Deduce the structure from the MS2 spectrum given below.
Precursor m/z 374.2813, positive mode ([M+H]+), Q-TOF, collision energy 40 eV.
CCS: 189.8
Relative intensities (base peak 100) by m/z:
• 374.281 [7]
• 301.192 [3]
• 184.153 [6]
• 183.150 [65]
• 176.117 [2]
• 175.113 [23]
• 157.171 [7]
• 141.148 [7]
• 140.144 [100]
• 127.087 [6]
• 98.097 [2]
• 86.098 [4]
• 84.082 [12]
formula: C22H35N3O2
rdbe: 7
smiles: COc1ccc2c(c1)CCCC2CNC(=O)NC1CCN(CC(C)C)CC1
name: 3-[(6-methoxy-1,2,3,4-tetrahydronaphthalen-1-yl)methyl]-1-[1-(2-methylpropyl)piperidin-4-yl]urea
